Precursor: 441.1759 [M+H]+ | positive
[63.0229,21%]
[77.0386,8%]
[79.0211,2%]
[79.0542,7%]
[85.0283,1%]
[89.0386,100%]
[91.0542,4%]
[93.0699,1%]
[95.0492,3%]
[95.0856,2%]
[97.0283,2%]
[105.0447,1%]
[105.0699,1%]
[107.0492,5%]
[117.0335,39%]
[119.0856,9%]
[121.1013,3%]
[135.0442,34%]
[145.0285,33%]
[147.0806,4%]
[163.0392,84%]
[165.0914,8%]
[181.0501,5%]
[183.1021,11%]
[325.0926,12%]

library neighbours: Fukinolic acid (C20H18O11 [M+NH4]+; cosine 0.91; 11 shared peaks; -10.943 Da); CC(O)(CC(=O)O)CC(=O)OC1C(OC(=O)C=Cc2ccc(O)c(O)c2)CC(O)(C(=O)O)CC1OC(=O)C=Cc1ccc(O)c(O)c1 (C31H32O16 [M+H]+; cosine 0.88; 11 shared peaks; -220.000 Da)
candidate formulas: C13H30ClFN4O9 (+0.2 ppm), C21H28O10 (+0.9 ppm), C22H24N4O6 (-2.2 ppm); 114 CHNOPSFCl formulas within 5 ppm
formula: C21H28O10
instrument: Orbitrap ID-X, MSn scans merged into one pseudo-MS2
collision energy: merged NCE 15/20/40/60
